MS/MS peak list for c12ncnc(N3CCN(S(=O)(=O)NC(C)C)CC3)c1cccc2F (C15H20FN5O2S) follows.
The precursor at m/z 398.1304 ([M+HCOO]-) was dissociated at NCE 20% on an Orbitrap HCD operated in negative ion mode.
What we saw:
mz,intensity,formula
188.0622,7,
231.1043,36,
338.0919,2,
352.1240,100,C15H19FN5O2S-
